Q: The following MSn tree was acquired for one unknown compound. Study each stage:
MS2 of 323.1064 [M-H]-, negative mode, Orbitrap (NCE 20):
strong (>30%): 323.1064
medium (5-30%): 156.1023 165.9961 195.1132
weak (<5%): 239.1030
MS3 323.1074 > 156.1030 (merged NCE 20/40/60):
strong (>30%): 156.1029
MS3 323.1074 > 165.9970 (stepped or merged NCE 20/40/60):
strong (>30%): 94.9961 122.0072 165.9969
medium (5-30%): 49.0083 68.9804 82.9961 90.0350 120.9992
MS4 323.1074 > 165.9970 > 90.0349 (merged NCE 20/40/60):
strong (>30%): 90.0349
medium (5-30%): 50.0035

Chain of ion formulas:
C15H19N2O4S- -(C7H5NO2S)-> C8H14NO2-
C15H19N2O4S- -(C8H15NO2)-> C7H4NO2S- -(CO2S)-> C6H4N-
formula: C15H20N2O4S
smiles: O=C(O)CCC1CCCN(C(=O)CNC(=O)c2cccs2)C1
